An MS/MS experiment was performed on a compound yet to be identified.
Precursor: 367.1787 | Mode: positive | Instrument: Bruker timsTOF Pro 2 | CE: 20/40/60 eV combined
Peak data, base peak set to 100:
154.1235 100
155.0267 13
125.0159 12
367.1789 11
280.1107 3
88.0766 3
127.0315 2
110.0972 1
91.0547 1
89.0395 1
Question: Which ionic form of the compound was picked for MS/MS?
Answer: [M+H]+
Question: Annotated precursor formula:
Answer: C19H28ClN2O3+
Question: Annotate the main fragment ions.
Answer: 280.1107 C15H19ClNO2+, 155.0267 C8H8ClO+, 154.1235 C9H16NO+, 125.0159 C7H6Cl+
Question: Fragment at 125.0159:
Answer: C7H6Cl+
Question: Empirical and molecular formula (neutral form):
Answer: C19H27ClN2O3
Question: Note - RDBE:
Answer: 7
Question: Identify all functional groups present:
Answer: amide, methoxy, tertiary amine, benzene ring, morpholine, aryl chloride
Question: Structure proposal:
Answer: C1COCCN1C1(CC(=O)NCc2c(Cl)cccc2OC)CCCC1
